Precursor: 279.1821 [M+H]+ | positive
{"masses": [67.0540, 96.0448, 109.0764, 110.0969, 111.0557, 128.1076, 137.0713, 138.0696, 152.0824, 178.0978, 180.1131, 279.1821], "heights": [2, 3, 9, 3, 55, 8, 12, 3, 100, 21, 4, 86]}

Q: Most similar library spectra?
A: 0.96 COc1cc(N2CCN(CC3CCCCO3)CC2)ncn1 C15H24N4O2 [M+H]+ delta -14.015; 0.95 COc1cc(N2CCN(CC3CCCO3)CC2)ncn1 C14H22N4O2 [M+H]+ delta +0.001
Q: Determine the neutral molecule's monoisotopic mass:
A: 278.1743
Q: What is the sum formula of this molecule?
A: C14H22N4O2
Q: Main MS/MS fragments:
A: 178.0978 C9H12N3O+; 152.0824 C7H10N3O+; 137.0713 C7H9N2O+; 111.0557 C5H7N2O+; 109.0764 C6H9N2+
Q: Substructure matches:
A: alcohol, methoxy, tertiary amine, piperazine, pyrimidine
Q: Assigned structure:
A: COc1cc(N2CCN(C3CCCC3O)CC2)ncn1
Q: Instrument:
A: Bruker timsTOF Pro 2
Q: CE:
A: stepped 20/40/60 eV
Q: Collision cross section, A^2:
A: 167.3
